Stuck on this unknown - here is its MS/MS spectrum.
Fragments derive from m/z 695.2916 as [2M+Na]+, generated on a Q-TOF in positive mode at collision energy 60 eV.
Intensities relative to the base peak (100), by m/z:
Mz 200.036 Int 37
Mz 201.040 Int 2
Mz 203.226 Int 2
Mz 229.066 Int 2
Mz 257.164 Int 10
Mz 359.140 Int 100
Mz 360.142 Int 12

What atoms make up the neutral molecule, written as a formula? C17H24N2O3S
Structure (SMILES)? CC(CCS(C)(=O)=O)NC(=O)N1CCC=C(c2ccccc2)C1
Name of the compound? N-(4-methanesulfonylbutan-2-yl)-5-phenyl-1,2,3,6-tetrahydropyridine-1-carboxamide
